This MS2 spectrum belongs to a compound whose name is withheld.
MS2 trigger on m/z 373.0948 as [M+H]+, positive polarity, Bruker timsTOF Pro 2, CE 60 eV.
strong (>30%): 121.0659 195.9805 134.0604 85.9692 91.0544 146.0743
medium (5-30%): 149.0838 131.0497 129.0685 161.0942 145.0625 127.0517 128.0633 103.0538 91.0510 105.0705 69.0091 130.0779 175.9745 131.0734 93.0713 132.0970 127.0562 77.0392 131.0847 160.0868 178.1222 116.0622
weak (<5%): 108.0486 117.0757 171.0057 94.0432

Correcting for [M+H]+, the parent compound comes out at 373.0948 - 1.0073 = 372.0875 Da.
Accurate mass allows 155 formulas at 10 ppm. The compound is C15H15F3N4O2S (+2.0 ppm, 9 rings plus double bonds).
Assign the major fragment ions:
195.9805 C4HF3N3OS+, loss of C11H15NO
134.0604 C8H8NO+, loss of C7H8F3N3OS
131.0497 C9H7O+, loss of C6H9F3N4OS
129.0685 C10H9+, loss of C5H7F3N4O2S
91.0544 C7H7+, loss of C8H9F3N4O2S; benzyl/tropylium
Explained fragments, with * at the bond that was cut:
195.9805 *C(=O)Nc1nnc(C(F)(F)F)s1
134.0604 *NC(*)c1ccc(OC)cc1
129.0685 *c1ccc(C(*)C2CC2)cc1
So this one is 1-[cyclopropyl(4-methoxyphenyl)methyl]-3-[5-(trifluoromethyl)-1,3,4-thiadiazol-2-yl]urea, C15H15F3N4O2S, with SMILES c1(OC)ccc(C(NC(=O)Nc2nnc(C(F)(F)F)s2)C2CC2)cc1.
